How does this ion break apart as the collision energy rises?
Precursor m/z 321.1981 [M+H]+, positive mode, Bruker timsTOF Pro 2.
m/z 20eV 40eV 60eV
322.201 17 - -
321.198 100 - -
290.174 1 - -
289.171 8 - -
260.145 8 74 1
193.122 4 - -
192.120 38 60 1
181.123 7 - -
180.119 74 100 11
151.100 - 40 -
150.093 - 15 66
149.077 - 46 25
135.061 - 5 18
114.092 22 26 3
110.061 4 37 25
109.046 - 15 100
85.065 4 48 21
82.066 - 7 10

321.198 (C18H26FN2O2+) dominates at low energy and 109.046 (C7H6F+) at high energy.
formula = C18H25FN2O2
smiles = COC1(C(=O)N2CCC(Cc3ccc(F)cc3)C2)CCNCC1
